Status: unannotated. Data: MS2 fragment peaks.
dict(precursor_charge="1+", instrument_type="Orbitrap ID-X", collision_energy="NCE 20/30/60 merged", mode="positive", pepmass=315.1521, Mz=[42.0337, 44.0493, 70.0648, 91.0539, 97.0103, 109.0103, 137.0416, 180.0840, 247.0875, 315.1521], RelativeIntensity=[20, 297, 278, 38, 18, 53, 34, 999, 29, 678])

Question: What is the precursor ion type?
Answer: [M+H]+
Question: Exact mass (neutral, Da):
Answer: 314.1453
Question: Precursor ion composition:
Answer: C18H23N2OS+
Question: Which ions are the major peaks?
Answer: 180.0840 C10H14NS+, 70.0648 C4H8N+, 44.0493 C2H6N+
Question: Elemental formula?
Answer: C18H22N2OS
Question: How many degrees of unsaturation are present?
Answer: 9
Question: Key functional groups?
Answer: amide; tertiary amine; benzene ring; piperidine; thiophene
Question: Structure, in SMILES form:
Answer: O=C(CN1CCC(c2cccs2)CC1)NCc1ccccc1
